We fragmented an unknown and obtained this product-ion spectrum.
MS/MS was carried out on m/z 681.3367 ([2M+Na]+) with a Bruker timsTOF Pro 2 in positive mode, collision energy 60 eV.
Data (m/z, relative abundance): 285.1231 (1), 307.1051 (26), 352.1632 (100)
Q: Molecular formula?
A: C18H23N3O3
Q: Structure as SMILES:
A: c1(C(=O)N2CCCC(NC(=O)N(C)C)C2)coc2c(C)cccc12
Q: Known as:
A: 3,3-dimethyl-1-[1-(7-methyl-1-benzofuran-3-carbonyl)piperidin-3-yl]urea
